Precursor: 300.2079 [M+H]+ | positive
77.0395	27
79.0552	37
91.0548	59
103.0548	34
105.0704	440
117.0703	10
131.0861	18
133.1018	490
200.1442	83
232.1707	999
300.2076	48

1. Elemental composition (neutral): C18H25N3O
2. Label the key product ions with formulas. 232.1707 C15H22NO+, 200.1442 C14H18N+, 133.1018 C10H13+, 105.0704 C8H9+, 103.0548 C8H7+, 91.0548 C7H7+, 79.0552 C6H7+
3. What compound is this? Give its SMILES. C(C)c1ccc(CCN2CC(OC)CC2c2ncc[nH]2)cc1
4. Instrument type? Bruker timsTOF Pro 2
5. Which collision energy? 20/40/60 eV combined
6. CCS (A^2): 169.7
